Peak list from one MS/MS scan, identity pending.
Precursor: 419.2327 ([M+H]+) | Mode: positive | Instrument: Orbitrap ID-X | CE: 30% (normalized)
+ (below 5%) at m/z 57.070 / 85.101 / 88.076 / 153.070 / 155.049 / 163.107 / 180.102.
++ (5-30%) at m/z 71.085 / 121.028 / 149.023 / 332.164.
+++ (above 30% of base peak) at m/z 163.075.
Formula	C26H30N2O3
Smiles	CC(C)Oc1ccc(C(=O)NCC(c2cccc3ccccc23)N2CCOCC2)cc1
